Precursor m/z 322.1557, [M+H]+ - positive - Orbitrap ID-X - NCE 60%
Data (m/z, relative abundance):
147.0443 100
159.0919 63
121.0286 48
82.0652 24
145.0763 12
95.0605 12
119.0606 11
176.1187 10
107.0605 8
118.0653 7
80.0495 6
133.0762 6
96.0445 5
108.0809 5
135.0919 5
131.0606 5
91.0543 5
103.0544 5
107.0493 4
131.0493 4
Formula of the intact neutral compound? C19H19N3O2. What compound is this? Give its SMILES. O=C(C=CN1CC2CC1CN2c1ccccn1)c1ccccc1O.
